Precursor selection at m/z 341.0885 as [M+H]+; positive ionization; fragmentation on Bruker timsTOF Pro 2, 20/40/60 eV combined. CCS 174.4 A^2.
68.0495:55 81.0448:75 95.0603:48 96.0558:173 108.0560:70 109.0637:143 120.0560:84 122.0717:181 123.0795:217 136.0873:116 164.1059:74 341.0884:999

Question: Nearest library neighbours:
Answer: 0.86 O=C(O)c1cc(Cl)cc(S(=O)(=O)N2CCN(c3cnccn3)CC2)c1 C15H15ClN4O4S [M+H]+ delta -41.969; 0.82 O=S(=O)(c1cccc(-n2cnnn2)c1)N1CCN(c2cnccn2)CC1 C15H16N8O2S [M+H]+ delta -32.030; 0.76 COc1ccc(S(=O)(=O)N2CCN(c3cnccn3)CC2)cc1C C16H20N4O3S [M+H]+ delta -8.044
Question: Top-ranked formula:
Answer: C14H14F2N4O2S
Question: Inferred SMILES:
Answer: O=S(=O)(c1cc(F)cc(F)c1)N1CCN(c2cnccn2)CC1
